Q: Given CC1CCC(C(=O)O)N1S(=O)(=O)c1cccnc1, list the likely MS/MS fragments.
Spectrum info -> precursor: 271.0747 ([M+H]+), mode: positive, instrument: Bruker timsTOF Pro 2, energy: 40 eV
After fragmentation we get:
strong (>30%): 79.0425 [C5H5N+] 80.0499 [C5H6N+] 82.0658 [C5H8N+] 128.0714 [C6H10NO2+]
medium (5-30%): 78.0343 [C5H4N+] 84.0814 [C5H10N+] 95.0371 [C5H5NO+] 96.0449 [C5H6NO+] 144.0129 [C5H6NO2S+] 159.0230 [C5H7N2O2S+] 225.0705 [C10H13N2O2S+]
weak (<5%): 68.0499 [C4H6N+]
